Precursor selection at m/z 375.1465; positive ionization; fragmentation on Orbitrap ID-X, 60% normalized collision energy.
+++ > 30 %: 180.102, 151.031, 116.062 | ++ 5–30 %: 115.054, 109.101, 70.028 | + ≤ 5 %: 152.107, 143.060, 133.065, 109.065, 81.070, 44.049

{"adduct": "[M+H]+", "formula": "C20H23ClN2O3", "smiles": "CC(C(=O)NC1CCc2cc(Cl)ccc21)N1C(=O)C2CCCCC2C1=O", "name": "N-(5-chloro-2,3-dihydro-1H-inden-1-yl)-2-(1,3-dioxo-octahydro-1H-isoindol-2-yl)propanamide"}
